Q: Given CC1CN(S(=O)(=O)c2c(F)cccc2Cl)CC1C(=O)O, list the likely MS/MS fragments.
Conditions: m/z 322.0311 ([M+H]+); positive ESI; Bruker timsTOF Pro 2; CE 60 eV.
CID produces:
# m/z (Th),INTENSITY,label
74.0151,7,C6H2+
82.0654,4,C5H8N+
90.9744,3,
93.0141,6,C6H2F+
94.0211,5,C6H3F+
108.9843,54,C6H2Cl+
116.9904,56,
128.9905,100,C6H3ClF+
144.9855,26,
156.9970,19,
CCS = 158.8
